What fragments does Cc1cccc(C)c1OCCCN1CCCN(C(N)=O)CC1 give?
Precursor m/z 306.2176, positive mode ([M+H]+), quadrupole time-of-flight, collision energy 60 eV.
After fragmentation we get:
68.049;16
70.065;52
72.081;18
77.039;14
79.054;15
82.065;19
84.081;100
86.096;20
91.054;16
96.081;15
98.096;23
103.054;11
105.070;56
113.071;27
113.107;33
135.080;21
CCS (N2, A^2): 166.9
